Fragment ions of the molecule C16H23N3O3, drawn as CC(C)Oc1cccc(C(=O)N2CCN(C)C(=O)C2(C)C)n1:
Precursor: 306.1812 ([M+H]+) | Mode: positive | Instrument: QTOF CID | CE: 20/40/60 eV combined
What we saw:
- 178.0987 | 999,
- 126.0923 | 613,
- 264.1351 | 559,
- 165.0668 | 232,
- 179.0906 | 176,
- 306.1825 | 148,
- 94.0298 | 117,
- 246.1247 | 112,
- 121.0407 | 91,
- 122.0246 | 40,
- 220.1451 | 37,
- 236.1398 | 36
Collision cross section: 178.4
